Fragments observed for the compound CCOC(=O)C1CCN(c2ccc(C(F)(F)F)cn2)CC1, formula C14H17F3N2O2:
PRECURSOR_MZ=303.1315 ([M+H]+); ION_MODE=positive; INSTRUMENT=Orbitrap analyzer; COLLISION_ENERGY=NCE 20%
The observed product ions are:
strong (>30%): 303.131 [C14H18F3N2O2+] 257.090 [C12H12F3N2O+]
medium (5-30%): 229.095 [C11H12F3N2+]
weak (<5%): 175.048 [C7H6F3N2+]
